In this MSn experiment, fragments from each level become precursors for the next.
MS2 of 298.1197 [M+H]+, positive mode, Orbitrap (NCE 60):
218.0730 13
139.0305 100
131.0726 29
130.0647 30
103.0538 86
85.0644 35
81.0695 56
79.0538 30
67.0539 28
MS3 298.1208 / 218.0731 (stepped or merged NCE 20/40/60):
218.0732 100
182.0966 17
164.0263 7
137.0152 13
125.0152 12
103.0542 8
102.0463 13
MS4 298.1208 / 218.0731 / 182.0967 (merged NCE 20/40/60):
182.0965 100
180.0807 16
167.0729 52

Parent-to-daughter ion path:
C15H21ClNO3+, minus C2H8O3 gives C13H13ClN+, minus ClH gives C13H12N+
Neutral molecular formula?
C15H20ClNO3
SMILES:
O=C(O)CC1CCN(CC(O)c2cccc(Cl)c2)CC1
